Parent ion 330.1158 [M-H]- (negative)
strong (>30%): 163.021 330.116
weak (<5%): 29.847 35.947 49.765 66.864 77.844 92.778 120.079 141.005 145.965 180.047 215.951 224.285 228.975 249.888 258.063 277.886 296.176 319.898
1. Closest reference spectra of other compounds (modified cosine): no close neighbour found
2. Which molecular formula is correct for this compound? C18H18FNO4
3. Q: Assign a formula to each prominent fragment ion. 163.021 C9H4FO2-
4. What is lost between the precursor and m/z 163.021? C9H13NO2
5. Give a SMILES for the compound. O=C(NCC1(O)CC2CCC1C2)c1cc(=O)c2ccc(F)cc2o1
6. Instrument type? Bruker timsTOF Pro 2
7. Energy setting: 20 eV
8. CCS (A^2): 186.6
